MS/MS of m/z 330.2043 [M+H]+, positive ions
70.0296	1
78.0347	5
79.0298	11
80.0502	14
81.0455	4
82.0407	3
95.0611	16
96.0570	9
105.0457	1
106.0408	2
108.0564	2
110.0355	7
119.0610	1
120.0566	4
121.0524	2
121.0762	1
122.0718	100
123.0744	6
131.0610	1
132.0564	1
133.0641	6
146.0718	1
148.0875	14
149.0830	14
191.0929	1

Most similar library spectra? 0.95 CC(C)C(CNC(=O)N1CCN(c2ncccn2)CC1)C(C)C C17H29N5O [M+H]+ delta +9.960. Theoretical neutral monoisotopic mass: 329.1964. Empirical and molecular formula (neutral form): C16H23N7O. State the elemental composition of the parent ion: C16H24N7O+. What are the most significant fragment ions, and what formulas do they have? 148.0875 C8H10N3+, 122.0718 C6H8N3+, 95.0611 C5H7N2+. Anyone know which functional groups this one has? urea, piperazine, pyrazole, pyrimidine. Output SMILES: CC(C)(C)n1cc(NC(=O)N2CCN(c3ncccn3)CC2)cn1. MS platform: Bruker timsTOF Pro 2. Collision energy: 60 eV. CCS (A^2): 190.2.
